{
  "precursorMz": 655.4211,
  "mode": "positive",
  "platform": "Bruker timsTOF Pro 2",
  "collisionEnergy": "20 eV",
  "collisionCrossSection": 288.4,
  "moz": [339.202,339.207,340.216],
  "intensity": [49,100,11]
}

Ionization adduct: [2M+Na]+. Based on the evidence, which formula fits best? C19H28N2O2. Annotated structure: NC(CNC(=O)c1ccc(OCC2CCCCC2)cc1)C1CC1. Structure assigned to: N-(2-amino-2-cyclopropylethyl)-4-(cyclohexylmethoxy)benzamide.
